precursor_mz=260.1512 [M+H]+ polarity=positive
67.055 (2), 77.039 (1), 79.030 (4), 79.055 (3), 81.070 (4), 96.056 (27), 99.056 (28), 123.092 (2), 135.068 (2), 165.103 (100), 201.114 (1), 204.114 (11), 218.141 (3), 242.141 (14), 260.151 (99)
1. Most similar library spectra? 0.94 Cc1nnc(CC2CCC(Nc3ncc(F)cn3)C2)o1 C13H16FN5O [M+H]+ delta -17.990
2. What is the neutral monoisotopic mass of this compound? 259.1433
3. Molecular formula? C13H17N5O
4. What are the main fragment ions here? 242.141 C13H16N5+; 165.103 C9H13N2O+; 99.056 C4H7N2O+; 96.056 C4H6N3+; 81.070 C6H9+
5. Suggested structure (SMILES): Cc1nnc(CC2CCC(Nc3cnccn3)C2)o1
6. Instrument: Bruker timsTOF Pro 2
7. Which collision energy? 20/40/60 eV combined
8. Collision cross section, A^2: 156.9
